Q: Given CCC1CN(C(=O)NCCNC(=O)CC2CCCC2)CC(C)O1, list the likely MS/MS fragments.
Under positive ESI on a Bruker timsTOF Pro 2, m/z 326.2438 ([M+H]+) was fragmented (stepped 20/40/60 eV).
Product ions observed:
intense (> 30 %): 87.055 [C3H7N2O+], 130.123 [C7H16NO+], 197.129 [C10H17N2O2+]. moderate (5–30 %): 83.086 [C6H11+], 112.112 [C7H14N+], 153.139 [C9H17N2+], 199.145 [C10H19N2O2+], 326.244 [C17H32N3O3+].
CCS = 190.9
